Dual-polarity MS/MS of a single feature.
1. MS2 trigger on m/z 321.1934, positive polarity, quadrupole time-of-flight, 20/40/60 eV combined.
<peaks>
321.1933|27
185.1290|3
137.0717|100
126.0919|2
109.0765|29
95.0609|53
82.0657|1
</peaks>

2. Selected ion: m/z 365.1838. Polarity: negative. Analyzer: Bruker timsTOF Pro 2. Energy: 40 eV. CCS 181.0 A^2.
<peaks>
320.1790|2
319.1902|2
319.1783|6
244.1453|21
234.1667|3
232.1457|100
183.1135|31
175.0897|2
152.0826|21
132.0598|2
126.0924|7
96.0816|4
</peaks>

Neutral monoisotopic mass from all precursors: 320.1861 from 321.1934 as [M+H]+, 320.1856 from 365.1838 as [M+HCOO]-.
Top-ranked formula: C16H24N4O3. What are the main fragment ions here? from the [M+H]+ precursor, 185.1290 C9H17N2O2+; 137.0717 C7H9N2O+; 109.0765 C6H9N2+; 95.0609 C5H7N2+. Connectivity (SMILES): CNC(=O)C12CCOCC1CN(C(=O)CCc1ccn(C)n1)C2.
